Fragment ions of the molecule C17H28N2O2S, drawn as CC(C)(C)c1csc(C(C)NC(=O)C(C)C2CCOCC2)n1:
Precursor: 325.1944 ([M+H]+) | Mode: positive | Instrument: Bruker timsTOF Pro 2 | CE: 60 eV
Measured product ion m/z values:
strong (>30%): 152.0536 153.0611 168.0847
medium (5-30%): 83.0501 97.0653 112.0218 138.0377
weak (<5%): 95.0863 125.0297
CCS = 177.7
